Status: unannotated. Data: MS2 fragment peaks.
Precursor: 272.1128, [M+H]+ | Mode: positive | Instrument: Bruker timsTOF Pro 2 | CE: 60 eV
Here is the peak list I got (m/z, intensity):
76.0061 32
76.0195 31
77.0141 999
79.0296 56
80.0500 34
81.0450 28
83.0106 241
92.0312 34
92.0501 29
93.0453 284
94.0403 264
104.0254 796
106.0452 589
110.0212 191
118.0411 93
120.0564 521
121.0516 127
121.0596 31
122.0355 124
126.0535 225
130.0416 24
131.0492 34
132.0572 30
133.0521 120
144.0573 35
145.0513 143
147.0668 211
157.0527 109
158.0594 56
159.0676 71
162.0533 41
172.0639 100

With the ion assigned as [M+H]+, the free molecule has mass 272.1128 - 1.0073 = 271.1055.
Mass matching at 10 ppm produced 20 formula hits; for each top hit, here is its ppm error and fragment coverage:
C8H14ClN9 -2.0 ppm, 74%
C11H12F3N5 +3.8 ppm, 86%
C13H13N5O2 -5.2 ppm, 82%
C8H13N7O4 +9.7 ppm, 78%
Fragments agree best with C11H12F3N5, which has 7 rings plus double bonds and a +3.8 ppm error.
Interpreting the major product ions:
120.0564 C6H6N3+, loss of C5H7F3N2
104.0254 C5H2N3+, loss of C6H11F3N2
94.0403 C4H4N3+, loss of C7H9F3N2
83.0106 C2H2F3+, loss of C9H11N5
77.0141 C4HN2+, loss of C7H12F3N3
Fragmentation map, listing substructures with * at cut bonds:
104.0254 *c1cnc(C#N)cn1
83.0106 *CC(F)(F)F
77.0141 *c1cnc(*)cn1
Assigned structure N#Cc1cnc(N2CCN(CC(F)(F)F)CC2)cn1; molecular formula C11H12F3N5.
